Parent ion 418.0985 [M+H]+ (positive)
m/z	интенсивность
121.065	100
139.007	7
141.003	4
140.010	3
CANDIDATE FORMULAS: C20H20ClN3O3S (-0.4 ppm), C15H17F2N5O5S (-1.5 ppm), C21H13ClFN7 (+1.7 ppm), C21H15F4N3S (-2.5 ppm); 118 CHNOPSFCl formulas within 5 ppm
FORMULA: C20H20ClN3O3S
RDBE: 12
INSTRUMENT: Orbitrap ID-X
COLLISION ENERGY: 45% (normalized)
